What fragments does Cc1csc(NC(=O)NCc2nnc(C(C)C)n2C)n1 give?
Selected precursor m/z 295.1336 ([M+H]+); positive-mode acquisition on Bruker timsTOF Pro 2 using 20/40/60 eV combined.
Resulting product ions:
peak,MZ,Rel. Int.,Annotation
1,181.110,100,C8H13N4O+
2,138.103,31,C7H12N3+
3,155.130,18,C7H15N4+
4,115.033,8,C4H7N2S+
5,126.103,7,C6H12N3+
6,141.013,6,C5H5N2OS+
7,84.081,5,
8,111.080,3,
9,94.066,3,
10,95.073,2,
Ion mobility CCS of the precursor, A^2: 172.3
